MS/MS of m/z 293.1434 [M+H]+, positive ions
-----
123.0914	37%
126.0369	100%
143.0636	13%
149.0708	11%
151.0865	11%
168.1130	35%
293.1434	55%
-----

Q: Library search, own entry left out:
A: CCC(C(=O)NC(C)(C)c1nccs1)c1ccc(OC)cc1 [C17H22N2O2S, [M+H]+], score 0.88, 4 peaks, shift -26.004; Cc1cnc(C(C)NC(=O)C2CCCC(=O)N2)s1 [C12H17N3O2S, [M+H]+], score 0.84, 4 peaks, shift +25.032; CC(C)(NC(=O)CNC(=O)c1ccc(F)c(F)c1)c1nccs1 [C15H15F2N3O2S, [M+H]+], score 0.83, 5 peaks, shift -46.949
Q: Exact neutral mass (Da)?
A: 292.1358
Q: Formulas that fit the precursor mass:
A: C15H26Cl2O (+0.2 ppm), C8H19F3N4O4 (+1.0 ppm), C14H20N4OS (+1.2 ppm), C9H15F3N8 (-3.6 ppm), C11H18F2N4O3 (+4.9 ppm); 12 CHNOPSFCl formulas within 5 ppm
Q: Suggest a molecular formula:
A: C14H20N4OS
Q: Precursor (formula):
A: C14H21N4OS+
Q: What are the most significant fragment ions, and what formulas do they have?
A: 168.1130 C8H14N3O+; 126.0369 C6H8NS+; 123.0914 C7H11N2+
Q: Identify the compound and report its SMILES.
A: Cc1csc(C(C)NC(=O)Cc2c(C)nn(C)c2C)n1
Q: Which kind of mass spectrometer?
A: Orbitrap ID-X
Q: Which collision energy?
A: NCE 20%
